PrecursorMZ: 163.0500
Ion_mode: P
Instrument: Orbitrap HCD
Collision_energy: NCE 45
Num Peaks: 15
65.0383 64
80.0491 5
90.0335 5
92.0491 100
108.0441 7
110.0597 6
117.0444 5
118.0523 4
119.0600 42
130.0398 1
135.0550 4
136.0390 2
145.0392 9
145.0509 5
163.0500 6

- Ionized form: [M+H]+
- Annotated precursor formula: C8H7N2O2+
- Interpret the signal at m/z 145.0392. C8H5N2O+
- Give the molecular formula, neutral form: C8H6N2O2
- Compound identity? 1H-indazole-5-carboxylic Acid
- Elucidated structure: c1cc(C(=O)O)cc2cn[nH]c12
